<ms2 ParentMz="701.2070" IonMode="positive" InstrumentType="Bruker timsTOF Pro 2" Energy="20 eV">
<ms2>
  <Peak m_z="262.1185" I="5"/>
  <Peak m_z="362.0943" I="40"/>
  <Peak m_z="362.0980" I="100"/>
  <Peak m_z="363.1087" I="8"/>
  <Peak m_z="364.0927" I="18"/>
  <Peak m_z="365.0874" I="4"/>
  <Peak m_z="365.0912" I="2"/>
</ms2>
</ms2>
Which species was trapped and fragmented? [2M+Na]+. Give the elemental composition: C15H21N3O2S2.
